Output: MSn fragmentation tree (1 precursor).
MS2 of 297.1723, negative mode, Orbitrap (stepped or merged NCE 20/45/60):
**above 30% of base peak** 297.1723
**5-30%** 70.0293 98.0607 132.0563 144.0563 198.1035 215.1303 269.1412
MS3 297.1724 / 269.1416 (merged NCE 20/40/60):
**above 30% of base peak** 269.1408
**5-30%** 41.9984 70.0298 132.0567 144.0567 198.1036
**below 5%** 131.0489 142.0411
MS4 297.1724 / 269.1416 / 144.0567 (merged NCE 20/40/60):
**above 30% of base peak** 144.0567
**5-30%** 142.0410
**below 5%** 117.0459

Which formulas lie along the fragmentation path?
C17H21N4O-, minus C2H4 gives C15H17N4O-, minus C7H11NO gives C8H6N3-
{"adduct": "[M-H]-", "formula": "C17H22N4O", "smiles": "O=C(NC1CCN(c2nc3ccccc3[nH]2)CC1)C1CCC1"}
